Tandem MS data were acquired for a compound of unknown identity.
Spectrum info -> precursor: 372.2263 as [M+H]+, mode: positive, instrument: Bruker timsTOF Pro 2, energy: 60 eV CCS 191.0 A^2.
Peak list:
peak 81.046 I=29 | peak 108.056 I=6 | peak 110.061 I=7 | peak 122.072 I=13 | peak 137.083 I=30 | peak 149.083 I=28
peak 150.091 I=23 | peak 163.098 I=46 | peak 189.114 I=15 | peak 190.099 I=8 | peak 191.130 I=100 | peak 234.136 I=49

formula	C17H25N9O
smiles	CNc1cc(N2CCCC2CNC(=O)NCCNc2cnccn2)ncn1
name	3-({1-[6-(methylamino)pyrimidin-4-yl]pyrrolidin-2-yl}methyl)-1-{2-[(pyrazin-2-yl)amino]ethyl}urea
